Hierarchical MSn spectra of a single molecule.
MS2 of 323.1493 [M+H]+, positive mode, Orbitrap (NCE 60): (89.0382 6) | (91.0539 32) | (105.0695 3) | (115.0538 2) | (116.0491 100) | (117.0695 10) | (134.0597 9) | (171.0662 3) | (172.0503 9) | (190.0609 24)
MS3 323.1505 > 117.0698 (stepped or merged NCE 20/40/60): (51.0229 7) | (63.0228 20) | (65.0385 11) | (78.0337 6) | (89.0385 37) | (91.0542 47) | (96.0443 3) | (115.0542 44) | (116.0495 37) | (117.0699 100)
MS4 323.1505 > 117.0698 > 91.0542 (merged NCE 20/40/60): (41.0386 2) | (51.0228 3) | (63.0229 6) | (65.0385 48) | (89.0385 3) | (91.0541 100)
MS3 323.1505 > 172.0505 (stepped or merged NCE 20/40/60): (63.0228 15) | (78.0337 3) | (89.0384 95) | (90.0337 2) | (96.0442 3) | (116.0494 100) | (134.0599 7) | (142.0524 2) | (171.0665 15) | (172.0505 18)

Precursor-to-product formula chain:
C18H19N4O2+ -(C9H10N4O2)-> C9H9+ -(C2H2)-> C7H7+
C18H19N4O2+ -(C9H13NO)-> C9H6N3O+
Question: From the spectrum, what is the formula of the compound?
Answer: C18H18N4O2
Question: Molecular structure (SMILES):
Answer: O=C(NC(CO)Cc1ccccc1)c1cc(-c2ccccn2)n[nH]1
